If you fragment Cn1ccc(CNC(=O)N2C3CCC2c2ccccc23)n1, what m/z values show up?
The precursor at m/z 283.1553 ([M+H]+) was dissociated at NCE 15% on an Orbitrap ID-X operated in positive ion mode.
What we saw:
strong (>30%): 95.0602 [C5H7N2+] 112.0868 [C5H10N3+]
medium (5-30%): 129.0697 [C10H9+] 138.0661 [C6H8N3O+] 146.0964 [C10H12N+] 155.0926 [C6H11N4O+]
